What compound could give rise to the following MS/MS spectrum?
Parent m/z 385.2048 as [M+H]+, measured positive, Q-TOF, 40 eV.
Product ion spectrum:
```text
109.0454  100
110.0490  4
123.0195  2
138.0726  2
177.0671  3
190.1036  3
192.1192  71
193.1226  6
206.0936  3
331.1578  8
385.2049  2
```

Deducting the [M+H]+ adduct from the precursor gives 385.2048 - 1.0073 = 384.1975 Da.
66 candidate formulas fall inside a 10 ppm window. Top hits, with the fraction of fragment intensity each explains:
C18H26F2N4O3 +0.6 ppm, 92%
C21H25FN4O2 +3.6 ppm, 96%
C11H23F3N10O2 +4.6 ppm, 92%
C16H26ClFN8 +5.8 ppm, 93%
Fragment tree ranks C21H25FN4O2 first (+3.6 ppm, RDBE 11).
Candidate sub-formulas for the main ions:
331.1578 C17H20FN4O2+, loss of C4H6
206.0936 C10H12N3O2+, loss of C11H14FN
192.1192 C12H15FN+, loss of C9H11N3O2
109.0454 C7H6F+, loss of C14H20N4O2; fluorobenzyl
Substructures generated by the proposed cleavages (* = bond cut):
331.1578 *Oc1cnc(C(=O)NC2CCN(Cc3ccccc3F)CC2)cn1
206.0936 *C(*)NC(=O)c1cnc(OCC2CC2)cn1
192.1192 *C1CCN(Cc2ccccc2F)CC1
109.0454 *Cc1ccccc1F
The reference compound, O=C(NC1CCN(Cc2ccccc2F)CC1)c1cnc(OCC2CC2)cn1, has the formula C21H25FN4O2.
